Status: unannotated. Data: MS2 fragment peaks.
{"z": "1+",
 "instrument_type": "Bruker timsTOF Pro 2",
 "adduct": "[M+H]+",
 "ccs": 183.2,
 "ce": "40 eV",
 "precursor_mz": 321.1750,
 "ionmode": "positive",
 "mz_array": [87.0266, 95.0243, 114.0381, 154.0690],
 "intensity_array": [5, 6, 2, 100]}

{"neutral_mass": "320.1671", "precursor_ion": "C16H25N4OS+", "fragments": "154.0690 C8H12NS+, 95.0243 C4H3N2O+", "formula": "C16H24N4OS", "rdbe": "7", "groups": "amide, pyrazole, thiazole", "smiles": "Cc1nc(C(C)(C)NC(=O)c2cnn(C(C)(C)C)c2)sc1C", "name": "1-tert-butyl-N-[2-(4,5-dimethyl-1,3-thiazol-2-yl)propan-2-yl]-1H-pyrazole-4-carboxamide"}
